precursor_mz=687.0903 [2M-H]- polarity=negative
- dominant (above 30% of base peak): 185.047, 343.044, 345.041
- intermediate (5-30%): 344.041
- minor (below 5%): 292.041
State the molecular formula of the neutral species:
C16H13ClN4OS
Identify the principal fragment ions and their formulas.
185.047 C9H5N4O-
Substructure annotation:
amide; thioether; benzene ring; aryl chloride
SMILES:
CSc1ccc(Cl)c(C(=O)Nc2cccc(-c3nnc[nH]3)c2)c1
Annotated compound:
2-chloro-5-(methylsulfanyl)-N-[3-(4H-1,2,4-triazol-3-yl)phenyl]benzamide
Instrument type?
Bruker timsTOF Pro 2
Energy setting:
20/40/60 eV combined
Collision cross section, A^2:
251.3
